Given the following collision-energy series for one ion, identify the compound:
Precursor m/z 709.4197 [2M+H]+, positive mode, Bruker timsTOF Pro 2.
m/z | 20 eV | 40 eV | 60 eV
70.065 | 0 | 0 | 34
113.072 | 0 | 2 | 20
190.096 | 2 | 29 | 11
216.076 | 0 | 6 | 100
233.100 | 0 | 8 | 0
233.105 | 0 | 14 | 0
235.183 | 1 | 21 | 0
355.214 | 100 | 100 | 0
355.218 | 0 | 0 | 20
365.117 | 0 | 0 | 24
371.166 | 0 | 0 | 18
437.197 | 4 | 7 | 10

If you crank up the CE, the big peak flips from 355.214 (C20H27N4O2+) to 216.076 (C11H10N3O2+).
1. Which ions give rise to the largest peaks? 355.214 C20H27N4O2+; 235.183 C14H23N2O+; 233.105 C11H13N4O2+; 216.076 C11H10N3O2+; 190.096 C10H12N3O+; 113.072 C5H9N2O+; 70.065 C4H8N+
2. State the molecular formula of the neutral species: C20H26N4O2
3. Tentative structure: c1nc(OC2CCN(C(=O)NC3CCC4CCCC4C3)C2)ccc1C#N
4. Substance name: 3-[(5-cyanopyridin-2-yl)oxy]-N-(octahydro-1H-inden-5-yl)pyrrolidine-1-carboxamide
